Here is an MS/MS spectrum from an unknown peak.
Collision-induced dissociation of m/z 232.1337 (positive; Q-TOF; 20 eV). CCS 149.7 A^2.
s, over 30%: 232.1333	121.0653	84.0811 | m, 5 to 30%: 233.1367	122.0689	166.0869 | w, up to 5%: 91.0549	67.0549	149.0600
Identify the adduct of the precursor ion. [M+H-H2O]+. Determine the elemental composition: C14H19NO3. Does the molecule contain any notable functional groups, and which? amide, alcohol, methoxy, benzene ring. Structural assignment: C1(O)CCC(NC(=O)Cc2ccccc2OC)C1.
